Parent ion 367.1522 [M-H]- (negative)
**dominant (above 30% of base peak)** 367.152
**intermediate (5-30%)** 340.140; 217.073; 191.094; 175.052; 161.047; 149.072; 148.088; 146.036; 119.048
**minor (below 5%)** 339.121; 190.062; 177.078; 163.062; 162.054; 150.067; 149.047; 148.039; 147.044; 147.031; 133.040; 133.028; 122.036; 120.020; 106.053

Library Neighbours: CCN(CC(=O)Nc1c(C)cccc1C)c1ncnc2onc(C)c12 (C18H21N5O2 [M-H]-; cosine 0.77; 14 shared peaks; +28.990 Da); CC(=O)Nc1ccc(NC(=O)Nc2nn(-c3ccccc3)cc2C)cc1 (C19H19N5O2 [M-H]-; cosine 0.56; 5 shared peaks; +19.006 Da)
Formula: C18H20N6O3
Fragments: 191.094 C9H11N4O-; 175.052 C9H7N2O2-; 161.047 C7H5N4O-; 149.072 C8H9N2O-; 119.048 C8H7O-
Name: N-(4-acetamidophenyl)-2-[ethyl({3-methyl-[1,2]oxazolo[5,4-d]pyrimidin-4-yl})amino]acetamide
Smiles: CCN(CC(=O)Nc1ccc(NC(C)=O)cc1)c1ncnc2onc(C)c12
Instrument: Bruker timsTOF Pro 2
Collision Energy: stepped 20/40/60 eV
Ccs: 204.7
